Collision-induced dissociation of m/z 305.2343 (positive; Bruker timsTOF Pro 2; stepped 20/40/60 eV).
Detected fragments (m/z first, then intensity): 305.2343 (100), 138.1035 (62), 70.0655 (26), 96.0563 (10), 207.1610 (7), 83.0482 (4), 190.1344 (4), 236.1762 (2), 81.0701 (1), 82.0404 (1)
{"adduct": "[M+H]+", "neutral_mass": "304.2263", "precursor_ion": "C17H29N4O+", "fragments": "207.1610 C11H19N4+; 138.1035 C7H12N3+; 96.0563 C4H6N3+; 83.0482 C5H7O+; 70.0655 C4H8N+", "diagnostic_ions": "70.0655 = pyrrolinium (proline/pyrrolidine immonium)", "formula": "C17H28N4O", "rdbe": "6", "groups": "amide, pyrrolidine", "smiles": "C1CCC(c2nnc3n2CCCCC3)N1C(=O)CCC(C)C"}
